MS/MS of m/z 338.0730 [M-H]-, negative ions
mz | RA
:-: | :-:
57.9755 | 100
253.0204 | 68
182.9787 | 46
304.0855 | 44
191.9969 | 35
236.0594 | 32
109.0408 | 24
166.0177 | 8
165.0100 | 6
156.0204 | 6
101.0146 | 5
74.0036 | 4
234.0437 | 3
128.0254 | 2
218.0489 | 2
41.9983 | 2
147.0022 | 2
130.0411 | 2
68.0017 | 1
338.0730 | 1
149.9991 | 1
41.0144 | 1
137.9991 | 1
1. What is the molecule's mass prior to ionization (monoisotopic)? 339.0808
2. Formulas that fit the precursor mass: C11H8F3N9O (-0.3 ppm), C15H18ClN3O2S (-1.6 ppm), C16H10F5N3 (+2.3 ppm), C10H20F3NO4S2 (+5.0 ppm); 49 CHNOPSFCl formulas within 5 ppm
3. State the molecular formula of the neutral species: C15H18ClN3O2S
4. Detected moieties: amide; aniline nitrogen; benzene ring; aryl chloride
5. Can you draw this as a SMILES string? CCCC(=O)Nc1ccc(Cl)c(NC(=S)NC(=O)C2CC2)c1
6. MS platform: Orbitrap ID-X, MSn scans merged into one pseudo-MS2
7. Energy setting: NCE 15/20/40/60 merged
